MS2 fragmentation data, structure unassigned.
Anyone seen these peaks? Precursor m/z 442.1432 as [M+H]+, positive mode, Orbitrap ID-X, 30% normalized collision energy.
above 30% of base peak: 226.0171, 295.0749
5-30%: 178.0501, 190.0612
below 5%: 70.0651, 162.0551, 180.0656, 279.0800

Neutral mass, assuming [M+H]+: 442.1432 - 1.0073 = 441.1359 Da.
Mass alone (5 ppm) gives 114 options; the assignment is C22H23N3O5S, error +0.2 ppm, RDBE 13.
Major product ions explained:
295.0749 C13H15N2O4S+, loss of C9H9NO
226.0171 C9H8NO4S+, loss of C13H16N2O
162.0551 C9H8NO2+, loss of C13H16N2O3S
70.0651 C4H8N+, loss of C18H16N2O5S; pyrrolinium (proline/pyrrolidine immonium)
Product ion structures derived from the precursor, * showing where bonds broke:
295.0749 *C1CCCN1S(=O)(=O)c1cc2c(cc1C)NC(=O)CO2
226.0171 *S(=O)(=O)c1cc2c(cc1C)NC(=O)CO2
162.0551 *c1cc2c(cc1C)NC(=O)CO2
70.0651 *C1CCCN1*
Pretty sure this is 7-{[2-(2,3-DIHYDRO-1H-INDOLE-1-CARBONYL)PYRROLIDIN-1-YL]SULFONYL}-6-METHYL-3,4-DIHYDRO-2H-1,4-BENZOXAZIN-3-ONE, C22H23N3O5S, SMILES C1Cc2ccccc2N1C(=O)C1CCCN1S(=O)(=O)c1cc2c(cc1C)NC(=O)CO2.
